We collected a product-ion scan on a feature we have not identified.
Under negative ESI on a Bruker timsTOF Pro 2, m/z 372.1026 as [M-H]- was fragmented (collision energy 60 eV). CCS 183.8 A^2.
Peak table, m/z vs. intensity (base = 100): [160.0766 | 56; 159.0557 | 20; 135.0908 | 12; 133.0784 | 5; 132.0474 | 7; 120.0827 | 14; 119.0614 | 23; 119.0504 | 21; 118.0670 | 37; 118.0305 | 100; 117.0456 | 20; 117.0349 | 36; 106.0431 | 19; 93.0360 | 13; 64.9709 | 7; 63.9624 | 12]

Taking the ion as [M-H]-, the neutral mass is 372.1026 + 1.0073 = 373.1099 Da.
Formula: C18H19N3O4S, +0.7 ppm, RDBE 11 (one of 110 candidates at 10 ppm).
Observed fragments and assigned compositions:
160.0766 C10H10NO-, loss of C8H8N2O3S
119.0504 C8H7O-, loss of C10H11N3O3S
118.0670 C8H8N-, loss of C10H10N2O4S
118.0305 C7H4NO-, loss of C11H14N2O3S
117.0349 C8H5O-, loss of C10H13N3O3S
Each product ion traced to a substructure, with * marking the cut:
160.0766 *C(C)c1cccc(NC(C)=O)c1
118.0305 *c1noc2ccccc12
Conclusion: N-(3-{1-[(1,2-benzoxazol-3-yl)methanesulfonamido]ethyl}phenyl)acetamide, C18H19N3O4S, CC(=O)Nc1cccc(C(C)NS(=O)(=O)Cc2noc3ccccc23)c1.
